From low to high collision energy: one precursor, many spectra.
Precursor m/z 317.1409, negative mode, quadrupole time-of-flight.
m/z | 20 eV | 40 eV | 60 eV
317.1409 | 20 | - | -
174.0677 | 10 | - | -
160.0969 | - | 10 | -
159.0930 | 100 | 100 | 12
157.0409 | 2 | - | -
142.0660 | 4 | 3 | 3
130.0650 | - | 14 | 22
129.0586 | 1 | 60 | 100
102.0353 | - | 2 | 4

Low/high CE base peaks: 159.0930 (C10H11N2-) / 129.0586 (C9H7N-).
1. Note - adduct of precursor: [M-H]-
2. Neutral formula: C19H18N4O
3. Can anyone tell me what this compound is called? 1-[(4-cyanophenyl)methyl]-3-[2-(1H-indol-4-yl)ethyl]urea
4. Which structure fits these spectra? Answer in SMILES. N#Cc1ccc(CNC(=O)NCCc2cccc3[nH]ccc23)cc1
